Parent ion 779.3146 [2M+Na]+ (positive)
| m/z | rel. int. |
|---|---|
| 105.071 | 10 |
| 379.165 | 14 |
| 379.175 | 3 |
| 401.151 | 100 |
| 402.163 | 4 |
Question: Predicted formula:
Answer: C19H26N2O4S
Question: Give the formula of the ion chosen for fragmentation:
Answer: C38H52N4NaO8S2+
Question: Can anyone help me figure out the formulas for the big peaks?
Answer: 401.151 C19H26N2NaO4S+; 105.071 C8H9+
Question: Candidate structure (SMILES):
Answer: C1(=O)CC(C(=O)N(CC)C2CCS(=O)(=O)C2)CN1Cc1ccc(C)cc1
Question: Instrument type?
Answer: Bruker timsTOF Pro 2
Question: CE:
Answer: stepped 20/40/60 eV
